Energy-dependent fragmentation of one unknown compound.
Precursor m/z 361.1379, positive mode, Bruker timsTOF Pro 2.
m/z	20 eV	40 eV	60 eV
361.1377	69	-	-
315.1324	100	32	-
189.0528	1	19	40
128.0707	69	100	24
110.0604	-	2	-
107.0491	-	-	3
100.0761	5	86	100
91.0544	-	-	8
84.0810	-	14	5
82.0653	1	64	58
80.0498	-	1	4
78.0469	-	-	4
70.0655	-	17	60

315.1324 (C15H18F3N2O2+) dominates at low energy and 100.0761 (C5H10NO+) at high energy.
adduct	[M+H]+
formula	C16H19F3N2O4
smiles	O=C(CN1CCCC1C(=O)O)NCc1cccc(OCC(F)(F)F)c1
